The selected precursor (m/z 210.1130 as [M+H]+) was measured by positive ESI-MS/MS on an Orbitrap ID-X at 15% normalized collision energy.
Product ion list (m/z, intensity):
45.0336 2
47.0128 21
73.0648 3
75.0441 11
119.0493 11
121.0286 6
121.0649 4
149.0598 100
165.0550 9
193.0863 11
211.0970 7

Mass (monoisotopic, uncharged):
209.1052
Write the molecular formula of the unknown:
C11H15NO3
Best-matching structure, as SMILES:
CCOCCOc1ccccc1C(N)=O
Name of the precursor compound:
Etosalamide
